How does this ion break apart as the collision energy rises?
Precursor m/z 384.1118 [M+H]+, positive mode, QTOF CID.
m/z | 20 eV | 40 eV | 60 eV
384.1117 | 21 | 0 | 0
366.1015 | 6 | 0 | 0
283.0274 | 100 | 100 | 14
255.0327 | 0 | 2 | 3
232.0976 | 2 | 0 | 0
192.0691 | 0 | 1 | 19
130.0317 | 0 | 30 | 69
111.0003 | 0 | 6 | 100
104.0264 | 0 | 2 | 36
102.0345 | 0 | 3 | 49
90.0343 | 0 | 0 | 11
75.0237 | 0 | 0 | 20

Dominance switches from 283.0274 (C15H8ClN2O2+) to 111.0003 (C6H4Cl+) across the collision energy range.
FRAGMENTS: 283.0274 C15H8ClN2O2+; 192.0691 C13H8N2+; 111.0003 C6H4Cl+; 102.0345 C7H4N+; 90.0343 C6H4N+; 75.0237 C6H3+
FORMULA: C20H18ClN3O3
SMILES: CC1(O)CCN(C(=O)c2ccccc2-c2nc(-c3cccc(Cl)c3)no2)C1
